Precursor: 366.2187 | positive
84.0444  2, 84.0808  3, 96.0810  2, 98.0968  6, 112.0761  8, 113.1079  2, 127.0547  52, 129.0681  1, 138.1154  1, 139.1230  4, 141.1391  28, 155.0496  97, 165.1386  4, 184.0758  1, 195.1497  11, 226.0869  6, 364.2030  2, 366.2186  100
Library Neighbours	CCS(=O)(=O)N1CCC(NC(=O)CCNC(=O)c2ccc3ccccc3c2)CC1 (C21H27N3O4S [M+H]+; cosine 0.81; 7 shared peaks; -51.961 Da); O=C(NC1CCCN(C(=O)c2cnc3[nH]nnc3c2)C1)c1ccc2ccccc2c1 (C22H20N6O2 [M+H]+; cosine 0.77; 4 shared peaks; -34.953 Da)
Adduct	[M+H]+
Neutral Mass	365.2103
Formula	C22H27N3O2
Smiles	c1ccc2ccc(C(=O)NCCC(=O)N3CCCN4CCCC4C3)cc2c1
Instrument	Bruker timsTOF Pro 2
Collision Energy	20/40/60 eV combined
Ccs	184.7
